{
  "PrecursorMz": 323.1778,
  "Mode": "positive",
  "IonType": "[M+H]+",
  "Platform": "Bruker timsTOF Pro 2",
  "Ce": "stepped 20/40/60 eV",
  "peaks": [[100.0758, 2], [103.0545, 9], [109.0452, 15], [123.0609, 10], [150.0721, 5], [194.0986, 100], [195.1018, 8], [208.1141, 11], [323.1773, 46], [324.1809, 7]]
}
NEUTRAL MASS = 322.1693
PRECURSOR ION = C17H24FN2O3+
FRAGMENTS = 208.1141 C12H15FNO+, 194.0986 C11H13FNO+, 150.0721 C9H9FN+, 109.0452 C7H6F+
DIAGNOSTIC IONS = 109.0452 = fluorobenzyl; 100.0758 = methylene-morpholinium
FORMULA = C17H23FN2O3
RDBE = 7
GROUPS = amide; tertiary amine; benzene ring; morpholine; aryl fluoride
SMILES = C1CN(C(=O)C(c2ccccc2F)N2CCOCC2)CCCO1
